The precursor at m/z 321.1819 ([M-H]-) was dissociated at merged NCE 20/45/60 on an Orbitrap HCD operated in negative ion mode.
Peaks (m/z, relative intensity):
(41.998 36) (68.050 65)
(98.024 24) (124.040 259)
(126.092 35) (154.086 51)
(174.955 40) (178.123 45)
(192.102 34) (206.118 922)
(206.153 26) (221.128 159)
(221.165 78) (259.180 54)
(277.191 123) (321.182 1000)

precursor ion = C17H25N2O4-
neutral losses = CO2 (carbon dioxide) to 277.191
formula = C17H26N2O4
rdbe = 6
groups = carboxylic acid; lactam; piperazine; pyrrolidine
smiles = CCCC(C(=O)O)N1C(=O)C2CC3CCCCC3N2C(=O)C1C
name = Perindoprilat Lactam A
